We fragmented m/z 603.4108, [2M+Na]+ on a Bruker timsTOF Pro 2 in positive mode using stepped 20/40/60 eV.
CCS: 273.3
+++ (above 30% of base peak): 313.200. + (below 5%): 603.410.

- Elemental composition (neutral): C16H26N4O
